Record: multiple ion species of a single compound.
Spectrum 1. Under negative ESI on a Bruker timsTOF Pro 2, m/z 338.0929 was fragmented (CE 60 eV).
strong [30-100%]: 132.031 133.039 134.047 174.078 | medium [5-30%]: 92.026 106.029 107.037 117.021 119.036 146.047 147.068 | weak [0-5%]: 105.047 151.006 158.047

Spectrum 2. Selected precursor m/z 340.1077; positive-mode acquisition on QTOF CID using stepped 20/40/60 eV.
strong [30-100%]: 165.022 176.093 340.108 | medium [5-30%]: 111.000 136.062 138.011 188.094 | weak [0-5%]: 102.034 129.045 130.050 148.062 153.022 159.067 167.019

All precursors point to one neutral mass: 339.1002 from 338.0929 as [M-H]-; 339.1004 from 340.1077 as [M+H]+.
Which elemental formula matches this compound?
C16H14ClN7
Product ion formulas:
from the [M-H]- precursor, 174.078 C8H8N5-, 134.047 C5H4N5-, 133.039 C5H3N5-, 132.031 C5H2N5-, 119.036 C5H3N4-
Molecule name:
N-[(5-chloro-1H-1,3-benzodiazol-2-yl)methyl]-9-cyclopropyl-9H-purin-6-amine
Q: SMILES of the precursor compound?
Clc1ccc2[nH]c(CNc3ncnc4c3ncn4C3CC3)nc2c1
